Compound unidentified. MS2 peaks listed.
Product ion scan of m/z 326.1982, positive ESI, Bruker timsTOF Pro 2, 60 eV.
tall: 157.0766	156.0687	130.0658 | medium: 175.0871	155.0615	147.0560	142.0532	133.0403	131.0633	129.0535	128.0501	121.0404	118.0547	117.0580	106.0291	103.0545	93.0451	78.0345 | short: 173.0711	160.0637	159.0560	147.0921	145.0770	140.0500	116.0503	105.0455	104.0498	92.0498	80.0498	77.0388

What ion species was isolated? [M+H]+. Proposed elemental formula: C18H23N5O. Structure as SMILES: Cc1cnn(C2CCN(C(=O)c3cccnc3N3CCCC3)C2)c1.
